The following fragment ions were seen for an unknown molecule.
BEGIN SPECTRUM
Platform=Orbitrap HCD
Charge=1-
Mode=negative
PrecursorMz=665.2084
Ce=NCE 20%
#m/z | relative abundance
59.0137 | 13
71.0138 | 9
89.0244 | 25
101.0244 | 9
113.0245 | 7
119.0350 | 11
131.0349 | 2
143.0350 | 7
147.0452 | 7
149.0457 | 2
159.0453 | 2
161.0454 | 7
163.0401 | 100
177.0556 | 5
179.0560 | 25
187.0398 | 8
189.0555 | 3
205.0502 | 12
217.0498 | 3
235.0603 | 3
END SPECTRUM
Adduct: [M+HCOO]-
Diagnostic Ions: 113.0245 = hexuronic-acid or hexose ring fragment; 59.0137 = acetate or sugar cross-ring ion
Formula: C30H36O14
Smiles: C12(OC3OC(C)C(O)C(O)C3OC(=O)C=Cc3ccccc3)C=COC(OC3OC(CO)C(O)C(O)C3O)C1C(C)=CC2=O
